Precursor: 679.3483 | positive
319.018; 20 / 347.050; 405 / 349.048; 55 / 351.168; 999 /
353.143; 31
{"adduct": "[2M+Na]+", "formula": "C19H24N2O3", "instrument": "Bruker timsTOF Pro 2", "collision_energy": "stepped 20/40/60 eV", "ccs": "248.5"}
